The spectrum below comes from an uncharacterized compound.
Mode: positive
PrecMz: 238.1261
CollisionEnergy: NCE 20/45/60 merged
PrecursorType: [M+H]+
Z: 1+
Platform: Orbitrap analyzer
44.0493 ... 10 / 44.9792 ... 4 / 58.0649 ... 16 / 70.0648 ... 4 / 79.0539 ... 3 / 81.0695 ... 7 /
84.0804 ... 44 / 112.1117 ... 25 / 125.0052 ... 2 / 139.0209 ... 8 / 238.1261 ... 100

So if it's [M+H]+, the molecule itself is 238.1261 - 1.0073 = 237.1188 Da.
Exam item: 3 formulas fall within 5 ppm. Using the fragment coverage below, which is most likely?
C13H19NOS +0.4 ppm, 100%
C10H20FNO2S -4.4 ppm, 89%
C10H17F2NO3 +4.9 ppm, 86%
best_formula=C13H19NOS ppm_error=+0.4 rdbe=5
Can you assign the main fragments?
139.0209 C7H7OS+, loss of C6H13N
112.1117 C7H14N+, loss of C6H6OS
84.0804 C5H10N+, loss of C8H10OS
58.0649 C3H8N+, loss of C10H12OS
44.0493 C2H6N+, loss of C11H14OS
Substructures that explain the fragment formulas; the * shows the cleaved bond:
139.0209 *CSc1ccc(O)cc1
112.1117 *CCC1CCCN1C
84.0804 *C1CCCN1C
58.0649 *CCN(*)C
Assigned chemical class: Thioethers / Aryl thioethers
Hence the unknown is S(CCC1CCCN1C)c1ccc(O)cc1, corresponding to C13H19NOS.
